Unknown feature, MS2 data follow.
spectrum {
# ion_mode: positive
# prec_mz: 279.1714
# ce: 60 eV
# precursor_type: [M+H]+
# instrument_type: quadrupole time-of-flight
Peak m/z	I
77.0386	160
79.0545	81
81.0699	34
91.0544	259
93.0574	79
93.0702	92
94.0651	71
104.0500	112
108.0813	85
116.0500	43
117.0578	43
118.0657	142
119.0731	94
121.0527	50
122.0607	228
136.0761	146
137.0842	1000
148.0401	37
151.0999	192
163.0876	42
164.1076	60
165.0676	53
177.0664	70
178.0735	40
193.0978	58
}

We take [M+H]+, so the intact neutral weighs 279.1714 - 1.0073 = 278.1641 Da.
We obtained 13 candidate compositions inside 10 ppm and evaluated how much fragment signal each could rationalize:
C15H22N2O3 +3.9 ppm, 95%
C9H23N6O2P +7.6 ppm, 51%
C10H20F2N6O -9.1 ppm, 56%
C8H19FN8O2 +9.4 ppm, 63%
C15H22N2O3 was retained as the molecular formula: +3.9 ppm, RDBE 6, best fragment agreement.
Identify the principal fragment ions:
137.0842 C8H11NO+, loss of C7H12NO2
136.0761 C8H10NO+, loss of C7H13NO2
122.0607 C7H8NO+, loss of C8H15NO2
119.0731 C8H9N+, loss of C7H14NO3
118.0657 C8H8N+, loss of C7H15NO3
104.0500 C7H6N+, loss of C8H17NO3
77.0386 C6H5+, loss of C9H18N2O3
Fragment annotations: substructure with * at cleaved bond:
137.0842 *c1cc(O)nc(C(C)C)c1
136.0761 *c1cc(O)nc(C(C)C)c1
119.0731 *c1cc(*)nc(C(C)C)c1
118.0657 *c1cc(*)nc(C(C)C)c1
Output: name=4-(3-hydroxy-2,2-dimethylpyrrolidine-1-carbonyl)-6-(propan-2-yl)pyridin-2-ol; formula=C15H22N2O3; smiles=CC(C)c1cc(C(=O)N2CCC(O)C2(C)C)cc(O)n1
